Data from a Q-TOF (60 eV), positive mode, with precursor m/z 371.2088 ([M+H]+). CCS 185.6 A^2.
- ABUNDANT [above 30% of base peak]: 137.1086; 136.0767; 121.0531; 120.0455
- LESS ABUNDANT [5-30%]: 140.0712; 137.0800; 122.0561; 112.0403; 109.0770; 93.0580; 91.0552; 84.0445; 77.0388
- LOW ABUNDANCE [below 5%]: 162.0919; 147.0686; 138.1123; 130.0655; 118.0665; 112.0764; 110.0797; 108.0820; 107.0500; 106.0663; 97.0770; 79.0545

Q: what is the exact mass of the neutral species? 370.2005. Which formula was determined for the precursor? C20H27N4O3+. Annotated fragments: 137.1086 C8H13N2+, 136.0767 C8H10NO+, 120.0455 C7H6NO+. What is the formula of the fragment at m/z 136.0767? C8H10NO+. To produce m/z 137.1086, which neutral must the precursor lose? C12H14N2O3. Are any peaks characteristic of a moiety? 77.0388 = phenyl. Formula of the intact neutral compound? C20H26N4O3. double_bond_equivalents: 10. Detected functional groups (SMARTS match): amide; lactam; methoxy; benzene ring; pyrazole. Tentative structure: COc1ccccc1N1CC(C(=O)NCCCn2nc(C)cc2C)CC1=O.
